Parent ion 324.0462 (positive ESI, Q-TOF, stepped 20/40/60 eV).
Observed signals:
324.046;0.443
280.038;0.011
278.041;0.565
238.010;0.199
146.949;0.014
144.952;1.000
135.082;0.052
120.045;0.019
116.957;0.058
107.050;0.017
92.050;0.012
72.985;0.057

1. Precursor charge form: [M+H]+
2. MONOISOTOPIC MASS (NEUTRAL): 323.0383
3. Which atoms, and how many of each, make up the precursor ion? C15H15ClNO3S+
4. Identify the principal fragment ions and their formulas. 278.041 C14H13ClNOS+; 238.010 C11H9ClNOS+; 144.952 C5H2ClOS+; 135.082 C9H11O+; 116.957 C4H2ClS+
5. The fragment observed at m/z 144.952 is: C5H2ClOS+
6. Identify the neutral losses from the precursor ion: CH2O2 (formic acid (or H2O + CO)) to 278.041
7. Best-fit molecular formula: C15H14ClNO3S
8. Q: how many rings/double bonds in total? 9
9. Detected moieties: carboxylic acid; amide; benzene ring; thiophene; aryl chloride
10. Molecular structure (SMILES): CC(C)(C(=O)O)c1ccc(NC(=O)c2ccc(Cl)s2)cc1
11. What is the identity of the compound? 2-[4-(5-chlorothiophene-2-amido)phenyl]-2-methylpropanoic acid
